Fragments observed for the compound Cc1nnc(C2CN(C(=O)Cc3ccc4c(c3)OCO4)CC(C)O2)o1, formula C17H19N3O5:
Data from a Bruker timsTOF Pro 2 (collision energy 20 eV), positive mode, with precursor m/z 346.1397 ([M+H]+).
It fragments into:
# Ion m/z|I [%]|label
100.0767|4.3|C5H10NO+
135.0450|18.1|C8H7O2+
184.1092|100.0|C8H14N3O2+
220.0979|8.2|C12H14NO3+
262.1087|3.4|C14H16NO4+
328.1302|3.6|C17H18N3O4+
346.1404|88.3|C17H20N3O5+
CCS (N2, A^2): 174.8
